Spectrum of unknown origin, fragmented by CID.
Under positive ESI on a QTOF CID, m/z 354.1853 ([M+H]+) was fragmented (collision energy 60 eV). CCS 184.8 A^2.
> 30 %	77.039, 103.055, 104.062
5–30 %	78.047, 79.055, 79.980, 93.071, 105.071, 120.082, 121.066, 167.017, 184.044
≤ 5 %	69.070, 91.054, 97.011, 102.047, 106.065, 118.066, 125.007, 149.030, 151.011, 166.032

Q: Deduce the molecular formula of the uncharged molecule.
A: C17H27N3O3S
Q: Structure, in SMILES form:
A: CC(NC(=O)NC1CCCCCCC1)c1cccc(S(N)(=O)=O)c1
